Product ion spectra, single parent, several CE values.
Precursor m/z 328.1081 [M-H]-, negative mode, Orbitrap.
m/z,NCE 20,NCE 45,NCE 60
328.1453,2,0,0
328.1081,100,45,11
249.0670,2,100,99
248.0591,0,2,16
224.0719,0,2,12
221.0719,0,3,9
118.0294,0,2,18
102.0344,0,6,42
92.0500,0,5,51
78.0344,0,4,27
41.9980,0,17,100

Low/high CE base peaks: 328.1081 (C20H14N3O2-) / 41.9980 (CNO-).
Label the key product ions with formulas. 249.0670 C15H9N2O2-, 118.0294 C7H4NO-, 102.0344 C7H4N-, 92.0500 C6H6N-, 78.0344 C5H4N-, 41.9980 CNO-. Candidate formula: C20H15N3O2. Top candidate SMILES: O=C(Nc1ccc(N2Cc3ccccc3C2=O)cc1)c1cccnc1.
